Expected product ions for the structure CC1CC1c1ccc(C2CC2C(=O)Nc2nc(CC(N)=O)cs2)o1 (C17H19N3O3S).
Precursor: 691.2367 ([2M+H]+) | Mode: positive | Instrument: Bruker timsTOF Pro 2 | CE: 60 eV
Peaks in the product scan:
161.0969 100
189.0935 61
224.0483 87
283.0900 18
301.1005 27
Ion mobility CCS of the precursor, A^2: 254.2
